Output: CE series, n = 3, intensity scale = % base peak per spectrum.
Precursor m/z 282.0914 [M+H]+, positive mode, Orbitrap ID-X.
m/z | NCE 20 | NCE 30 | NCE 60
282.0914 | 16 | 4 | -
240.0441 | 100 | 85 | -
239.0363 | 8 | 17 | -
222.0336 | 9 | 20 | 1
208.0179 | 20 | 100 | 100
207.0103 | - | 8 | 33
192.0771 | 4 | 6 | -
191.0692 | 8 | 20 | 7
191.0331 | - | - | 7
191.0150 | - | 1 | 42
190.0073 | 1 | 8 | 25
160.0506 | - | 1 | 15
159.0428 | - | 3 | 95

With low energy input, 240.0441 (C9H10N3O3S+) is the prominent product ion; with high energy input, 208.0179 (C8H6N3O2S+) is.
{"fragments": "240.0441 C9H10N3O3S+, 239.0363 C9H9N3O3S+, 222.0336 C9H8N3O2S+, 208.0179 C8H6N3O2S+, 190.0073 C8H4N3OS+, 160.0506 C8H6N3O+, 159.0428 C8H5N3O+", "formula": "C12H15N3O3S", "name": "Ricobendazole", "smiles": "[S+]([O-])(CCC)c1ccc2nc(NC(=O)OC)[nH]c2c1"}
